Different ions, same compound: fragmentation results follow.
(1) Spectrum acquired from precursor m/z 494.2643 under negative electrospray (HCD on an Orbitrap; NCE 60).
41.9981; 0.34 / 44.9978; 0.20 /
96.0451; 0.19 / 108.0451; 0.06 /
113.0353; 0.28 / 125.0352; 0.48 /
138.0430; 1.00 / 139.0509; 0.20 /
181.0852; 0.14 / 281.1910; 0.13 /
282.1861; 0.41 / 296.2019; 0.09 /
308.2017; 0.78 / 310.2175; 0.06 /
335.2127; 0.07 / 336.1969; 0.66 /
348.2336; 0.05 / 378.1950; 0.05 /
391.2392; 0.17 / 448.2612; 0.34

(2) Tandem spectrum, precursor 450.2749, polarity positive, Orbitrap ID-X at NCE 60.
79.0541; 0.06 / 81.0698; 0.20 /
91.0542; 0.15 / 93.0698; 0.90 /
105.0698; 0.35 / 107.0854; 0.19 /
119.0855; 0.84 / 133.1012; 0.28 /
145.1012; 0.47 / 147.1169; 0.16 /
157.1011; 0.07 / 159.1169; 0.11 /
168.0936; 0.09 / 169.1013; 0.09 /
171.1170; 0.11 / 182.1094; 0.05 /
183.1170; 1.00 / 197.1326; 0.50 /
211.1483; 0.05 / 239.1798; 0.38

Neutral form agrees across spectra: 449.2661 from 494.2643 as [M+HCOO]-, 449.2676 from 450.2749 as [M+H]+.
formula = C27H35N3O3
fragments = from the [M+H]+ precursor, 197.1326 C15H17+; 183.1170 C14H15+; 145.1012 C11H13+; 119.0855 C9H11+; 93.0698 C7H9+
smiles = Cc1ccc(C23CC4CC(CC(C(=O)N5CCC6(CC5)NC(=O)N(C)C6=O)(C4)C2)C3)cc1C
